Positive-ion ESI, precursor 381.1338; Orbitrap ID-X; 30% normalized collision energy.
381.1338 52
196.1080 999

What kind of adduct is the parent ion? [M+H]+
Anyone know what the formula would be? C17H21ClN4O4
Top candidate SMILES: COc1ccc(Cl)cc1NC(=O)CN1CCC2(CC1)NC(=O)N(C)C2=O
